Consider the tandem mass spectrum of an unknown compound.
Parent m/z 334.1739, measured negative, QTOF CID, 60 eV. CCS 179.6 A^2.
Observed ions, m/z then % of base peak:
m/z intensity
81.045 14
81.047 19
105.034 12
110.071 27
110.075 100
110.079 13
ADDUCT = [M-H]-
FORMULA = C18H23F2N3O
SMILES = CCC(C)C(C(=O)NCCc1nccn1C(F)F)c1ccccc1
